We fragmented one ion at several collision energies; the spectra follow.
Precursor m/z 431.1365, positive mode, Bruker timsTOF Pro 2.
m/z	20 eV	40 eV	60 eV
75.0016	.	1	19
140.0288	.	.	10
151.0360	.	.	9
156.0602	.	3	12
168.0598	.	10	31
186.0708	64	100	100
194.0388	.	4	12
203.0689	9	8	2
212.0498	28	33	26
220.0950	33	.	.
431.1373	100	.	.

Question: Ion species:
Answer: [M+H]+
Question: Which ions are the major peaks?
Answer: 220.0950 C10H13F3NO+, 194.0388 C8H8N3OS+
Question: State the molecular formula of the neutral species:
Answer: C18H21F3N4O3S
Question: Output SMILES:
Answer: COCC(NC(=O)Nc1nnc(C2CCOCC2)s1)c1cccc(C(F)(F)F)c1
